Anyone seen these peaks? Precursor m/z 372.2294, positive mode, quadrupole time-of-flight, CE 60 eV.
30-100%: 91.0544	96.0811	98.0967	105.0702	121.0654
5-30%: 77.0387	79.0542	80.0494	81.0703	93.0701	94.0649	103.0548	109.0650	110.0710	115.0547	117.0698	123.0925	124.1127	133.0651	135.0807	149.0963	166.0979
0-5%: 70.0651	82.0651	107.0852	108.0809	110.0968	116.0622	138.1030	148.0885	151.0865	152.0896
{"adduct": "[M+H]+", "formula": "C21H29N3O3", "smiles": "Cc1ccc(C(C)C)c(OC(C)C(=O)N2CCCCCC2c2ncon2)c1", "name": "2-[5-methyl-2-(propan-2-yl)phenoxy]-1-[2-(1,2,4-oxadiazol-3-yl)azepan-1-yl]propan-1-one"}
